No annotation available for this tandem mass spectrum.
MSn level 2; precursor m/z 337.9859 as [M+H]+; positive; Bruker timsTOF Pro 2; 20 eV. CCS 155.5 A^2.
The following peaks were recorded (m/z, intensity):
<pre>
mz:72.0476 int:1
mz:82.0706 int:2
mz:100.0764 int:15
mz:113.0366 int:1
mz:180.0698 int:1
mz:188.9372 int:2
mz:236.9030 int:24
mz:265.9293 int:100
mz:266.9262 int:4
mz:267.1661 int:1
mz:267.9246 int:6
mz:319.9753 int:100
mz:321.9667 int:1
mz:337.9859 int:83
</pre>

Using [M+H]+, the arithmetic 337.9859 - 1.0073 gives 336.9786 Da for M.
Elemental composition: C11H13BrFNO3S, +0.8 ppm, RDBE 5.
The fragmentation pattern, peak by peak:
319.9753 C11H12BrFNO2S+, loss of water (H2O)
265.9293 C7H6BrFNO2S+, loss of C4H8O
236.9030 C6H3BrFO2S+, loss of C5H11NO
100.0764 C5H10NO+, loss of C6H4BrFO2S
Suggested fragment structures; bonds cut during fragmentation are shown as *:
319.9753 *C1CCN(S(=O)(=O)c2ccc(F)cc2Br)CC1
236.9030 *S(=O)(=O)c1ccc(F)cc1Br
100.0764 *N1CCC(O)CC1
The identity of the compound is Fc1ccc(S(=O)(=O)N2CCC(O)CC2)c(Br)c1, formula C11H13BrFNO3S.
